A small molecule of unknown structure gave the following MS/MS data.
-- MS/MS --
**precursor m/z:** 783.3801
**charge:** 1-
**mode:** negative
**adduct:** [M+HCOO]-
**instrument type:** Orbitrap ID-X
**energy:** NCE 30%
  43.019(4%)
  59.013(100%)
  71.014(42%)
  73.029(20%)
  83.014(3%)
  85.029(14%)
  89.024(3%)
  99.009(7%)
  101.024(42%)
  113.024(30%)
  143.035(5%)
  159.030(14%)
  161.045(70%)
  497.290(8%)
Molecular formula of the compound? C38H58O14. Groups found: ester, lactone, alcohol, methoxy, glycoside, steroid-type tetracycle. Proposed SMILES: COC1CC(OC2CCC3(C)C(CCC4C3CCC3(C)C(C5=CC(=O)OC5)C(OC(C)=O)CC43O)C2)OC(C)C1OC1OC(CO)C(O)C(O)C1O. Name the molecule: Urechitoxin. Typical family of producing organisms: Apocynaceae.
